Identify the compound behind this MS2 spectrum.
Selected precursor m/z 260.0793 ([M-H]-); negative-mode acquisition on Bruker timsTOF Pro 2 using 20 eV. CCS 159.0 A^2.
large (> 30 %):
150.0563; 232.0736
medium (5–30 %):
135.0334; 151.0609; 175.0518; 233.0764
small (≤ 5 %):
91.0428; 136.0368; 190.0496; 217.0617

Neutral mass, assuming [M-H]-: 260.0793 + 1.0073 = 261.0866 Da.
We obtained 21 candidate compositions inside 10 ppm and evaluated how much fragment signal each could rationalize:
C11H11N5O3 +1.5 ppm, 94%
C8H12FN5O4 -2.9 ppm, 93%
C8H15ClF3N3O +3.8 ppm, 92%
C7H15F3N3O2P +4.5 ppm, 95%
C6H11F4N5O2 +6.5 ppm, 92%
Tied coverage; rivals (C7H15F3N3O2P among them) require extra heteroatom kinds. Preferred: C11H11N5O3, +1.5 ppm, RDBE 9.
MS2 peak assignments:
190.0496 C10H8NO3-, loss of CH2N4
150.0563 C8H8NO2-, loss of C3H2N4O
91.0428 C6H5N-, loss of C5H5N4O3
Substructure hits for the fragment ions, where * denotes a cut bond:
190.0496 *CC(=O)Nc1ccc(C(=O)OC)cc1
150.0563 *Nc1ccc(C(=O)OC)cc1
91.0428 *Nc1ccc(*)cc1
Pretty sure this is COC(=O)c1ccc(NC(=O)Cn2cnnn2)cc1 - formula checks out as C11H11N5O3.
